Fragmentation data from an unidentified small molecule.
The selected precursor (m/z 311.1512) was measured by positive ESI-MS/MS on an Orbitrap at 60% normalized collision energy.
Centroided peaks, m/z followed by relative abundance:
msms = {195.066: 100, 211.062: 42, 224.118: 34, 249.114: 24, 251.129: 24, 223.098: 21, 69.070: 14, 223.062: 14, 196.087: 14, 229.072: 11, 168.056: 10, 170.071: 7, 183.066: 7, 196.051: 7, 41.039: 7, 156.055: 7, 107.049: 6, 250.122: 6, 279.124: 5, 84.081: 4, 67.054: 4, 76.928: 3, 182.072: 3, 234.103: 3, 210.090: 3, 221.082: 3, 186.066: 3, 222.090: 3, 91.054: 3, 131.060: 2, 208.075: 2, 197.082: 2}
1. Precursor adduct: [M+H]+
2. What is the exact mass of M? 310.1430
3. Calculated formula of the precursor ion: C17H19N4O2+
4. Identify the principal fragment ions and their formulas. 251.129 C15H15N4+, 249.114 C15H13N4+, 224.118 C14H14N3+, 223.098 C13H11N4+, 223.062 C12H7N4O+, 211.062 C11H7N4O+, 195.066 C11H7N4+, 69.070 C5H9+
5. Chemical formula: C17H18N4O2
6. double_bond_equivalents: 11
7. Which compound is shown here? methyl cyano[3-(1-piperidinyl)-2-quinoxalinyl]acetate
8. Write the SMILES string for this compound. COC(=O)C(C#N)c1nc2ccccc2nc1N1CCCCC1
